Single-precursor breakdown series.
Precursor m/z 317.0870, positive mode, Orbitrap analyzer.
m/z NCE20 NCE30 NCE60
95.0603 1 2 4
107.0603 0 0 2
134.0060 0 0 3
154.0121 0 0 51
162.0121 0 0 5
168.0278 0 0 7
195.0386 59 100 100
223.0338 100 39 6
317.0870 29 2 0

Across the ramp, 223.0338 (C10H8FN2OS+) is the base peak at the low end and 195.0386 (C9H8FN2S+) at the high end.
adduct	[M+H]+
fragments	223.0338 C10H8FN2OS+, 195.0386 C9H8FN2S+, 154.0121 C7H5FNS+
formula	C15H13FN4OS
smiles	CN(CC(=O)Nc1cccnc1)c1nc2c(F)cccc2s1
